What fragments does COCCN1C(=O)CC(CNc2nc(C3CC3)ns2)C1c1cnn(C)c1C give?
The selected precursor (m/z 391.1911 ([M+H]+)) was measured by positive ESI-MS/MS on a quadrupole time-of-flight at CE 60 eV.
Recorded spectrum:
[
(94.066 | 14) (C6H8N+)
(100.022 | 18)
(107.060 | 8) (C6H7N2+)
(108.082 | 10) (C7H10N+)
(109.077 | 21) (C6H9N2+)
(118.065 | 8) (C8H8N+)
(120.069 | 6) (C7H8N2+)
(120.082 | 9) (C8H10N+)
(132.069 | 7) (C8H8N2+)
(133.076 | 9) (C8H9N2+)
(135.092 | 100) (C8H11N2+)
(147.092 | 35) (C9H11N2+)
(154.044 | 25) (C6H8N3S+)
(154.087 | 10) (C8H12NO2+)
(163.088 | 9) (C9H11N2O+)
(175.087 | 10) (C10H11N2O+)
]
